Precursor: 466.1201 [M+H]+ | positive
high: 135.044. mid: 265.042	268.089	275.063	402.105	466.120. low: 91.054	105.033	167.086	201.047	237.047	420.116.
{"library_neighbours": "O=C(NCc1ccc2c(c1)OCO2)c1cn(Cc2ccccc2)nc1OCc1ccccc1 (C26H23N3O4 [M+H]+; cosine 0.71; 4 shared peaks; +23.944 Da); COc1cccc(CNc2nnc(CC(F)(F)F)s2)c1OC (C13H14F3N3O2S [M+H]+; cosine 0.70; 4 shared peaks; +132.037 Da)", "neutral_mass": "465.1132", "formula": "C29H20ClNO3", "precursor_ion": "C29H21ClNO3+", "groups": "carboxylic acid, lactam, benzene ring, aryl chloride", "smiles": "O=C(O)c1cccc(CN2C(=O)C(=C(c3ccccc3)c3ccc(Cl)cc3)c3ccccc32)c1", "instrument": "Orbitrap ID-X", "collision_energy": "NCE 45%"}
